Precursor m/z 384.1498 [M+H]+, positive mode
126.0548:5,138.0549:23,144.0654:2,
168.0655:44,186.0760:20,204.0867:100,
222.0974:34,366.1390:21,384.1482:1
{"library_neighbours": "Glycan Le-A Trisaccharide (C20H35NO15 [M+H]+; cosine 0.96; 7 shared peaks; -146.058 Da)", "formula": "C14H25NO11", "neutral_losses": "H2O (water) to 366.1390; C6H10O5 (an anhydrohexose) to 222.0974; C6H12O6 (a hexose) to 204.0867", "diagnostic_ions": "204.0867 = HexNAc oxonium", "smiles": "CC(=O)NC1C(O)OC(CO)C(OC2OC(CO)C(O)C(O)C2O)C1O", "name": "N-acetyllactosamine", "instrument": "Orbitrap ID-X", "collision_energy": "15% (normalized)"}
